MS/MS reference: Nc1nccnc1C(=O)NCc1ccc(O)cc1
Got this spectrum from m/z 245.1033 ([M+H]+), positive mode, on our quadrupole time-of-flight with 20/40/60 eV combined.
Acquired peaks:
mz,intensity
67.029,6
77.038,27
79.054,5
94.040,33
96.055,2
107.049,100
122.035,25
139.062,42
245.104,17
